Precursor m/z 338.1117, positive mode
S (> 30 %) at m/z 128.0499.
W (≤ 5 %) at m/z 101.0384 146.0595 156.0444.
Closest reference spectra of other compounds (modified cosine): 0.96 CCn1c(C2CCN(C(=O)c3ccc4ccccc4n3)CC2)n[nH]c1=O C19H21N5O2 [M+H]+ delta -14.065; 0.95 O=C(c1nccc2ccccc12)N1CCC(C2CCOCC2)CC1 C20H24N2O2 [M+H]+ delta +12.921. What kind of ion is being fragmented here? [M+H]+. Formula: C16H14F3N3O2. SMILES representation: C(=O)(c1ccc2ccccc2n1)N1CC(C(N)=O)C(C(F)(F)F)C1. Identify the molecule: (3S,4S)-1-(quinoline-2-carbonyl)-4-(trifluoromethyl)pyrrolidine-3-carboxamide. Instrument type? Bruker timsTOF Pro 2. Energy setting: 40 eV. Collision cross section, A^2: 167.2.
